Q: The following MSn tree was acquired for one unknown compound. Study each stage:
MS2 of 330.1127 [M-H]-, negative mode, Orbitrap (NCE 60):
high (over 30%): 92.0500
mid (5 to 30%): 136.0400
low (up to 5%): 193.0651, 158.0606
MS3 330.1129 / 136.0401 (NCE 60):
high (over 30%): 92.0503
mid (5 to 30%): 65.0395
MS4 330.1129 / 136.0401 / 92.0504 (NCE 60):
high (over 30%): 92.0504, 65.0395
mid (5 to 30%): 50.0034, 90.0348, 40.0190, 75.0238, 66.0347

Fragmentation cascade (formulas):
C21H16NO3-, minus C14H10O gives C7H6NO2-, minus CO2 gives C6H6N-
FORMULA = C21H17NO3
CLASS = Benzenoids > Benzene and substituted derivatives > Benzoic acids and derivatives
SMILES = CC(=CC(=O)Nc1ccccc1C(=O)O)c1ccc2ccccc2c1
